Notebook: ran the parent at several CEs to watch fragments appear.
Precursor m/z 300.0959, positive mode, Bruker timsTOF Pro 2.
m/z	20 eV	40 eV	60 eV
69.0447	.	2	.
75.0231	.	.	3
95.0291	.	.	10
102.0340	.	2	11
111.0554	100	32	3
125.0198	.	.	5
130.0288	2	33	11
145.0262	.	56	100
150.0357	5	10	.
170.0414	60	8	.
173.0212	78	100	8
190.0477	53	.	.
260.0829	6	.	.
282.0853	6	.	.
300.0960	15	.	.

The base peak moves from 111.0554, C5H7N2O+, at the lowest energy to 145.0262, C7H4F3+, at the highest.
adduct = [M+H]+
formula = C13H12F3N3O2
smiles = Cc1noc(CCNC(=O)c2ccccc2C(F)(F)F)n1
